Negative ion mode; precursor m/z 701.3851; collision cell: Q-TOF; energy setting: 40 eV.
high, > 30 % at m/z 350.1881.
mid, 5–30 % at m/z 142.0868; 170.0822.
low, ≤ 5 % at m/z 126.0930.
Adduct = [2M-H]-
Neutral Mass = 351.1958
Formula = C18H26FN3O3
Groups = carboxylic acid; amide; tertiary amine; aniline nitrogen; benzene ring; piperazine; aryl fluoride
Smiles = CCC(C)N(CC(=O)O)CC(=O)N1CCN(c2ccccc2F)CC1
